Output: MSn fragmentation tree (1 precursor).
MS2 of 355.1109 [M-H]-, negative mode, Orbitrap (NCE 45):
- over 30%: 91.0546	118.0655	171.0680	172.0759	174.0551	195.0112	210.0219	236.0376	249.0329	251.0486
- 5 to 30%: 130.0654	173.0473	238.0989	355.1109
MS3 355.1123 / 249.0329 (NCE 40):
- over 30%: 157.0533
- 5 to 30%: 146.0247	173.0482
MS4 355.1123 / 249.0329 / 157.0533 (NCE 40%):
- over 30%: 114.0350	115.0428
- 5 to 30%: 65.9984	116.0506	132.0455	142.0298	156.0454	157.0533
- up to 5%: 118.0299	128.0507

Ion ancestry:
C19H19N2O3S-, minus C8H10 gives C11H9N2O3S-, minus CH2NO2S gives C10H7NO-
Predicted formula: C19H20N2O3S
Identify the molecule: 4-(3,5-DIMETHYL-1,2-OXAZOL-4-YL)-N-(2-PHENYLETHYL)BENZENE-1-SULFONAMIDE
Structure, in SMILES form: c1ccccc1CCNS(=O)(=O)c1ccc(-c2c(C)noc2C)cc1
